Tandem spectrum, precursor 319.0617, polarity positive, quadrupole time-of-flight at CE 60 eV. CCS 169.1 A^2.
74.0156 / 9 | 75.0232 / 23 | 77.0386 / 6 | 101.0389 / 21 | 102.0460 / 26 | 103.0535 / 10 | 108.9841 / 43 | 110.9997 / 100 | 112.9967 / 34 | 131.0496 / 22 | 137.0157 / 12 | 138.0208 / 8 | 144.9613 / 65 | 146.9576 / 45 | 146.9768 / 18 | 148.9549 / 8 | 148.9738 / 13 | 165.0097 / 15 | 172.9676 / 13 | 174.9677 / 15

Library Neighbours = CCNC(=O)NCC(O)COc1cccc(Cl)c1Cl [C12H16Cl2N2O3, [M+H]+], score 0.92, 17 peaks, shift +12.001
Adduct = [M+H]+
Neutral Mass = 318.0538
Candidate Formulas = C13H16Cl2N2O3 (+2.0 ppm), C8H14F3N4O2PS (+5.4 ppm), C13H11N4O4P (+8.3 ppm); 87 CHNOPSFCl formulas within 10 ppm
Formula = C13H16Cl2N2O3
Diagnostic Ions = 77.0386 = phenyl
Smiles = C(Oc1cccc(Cl)c1Cl)C(O)CNC(=O)NCC=C
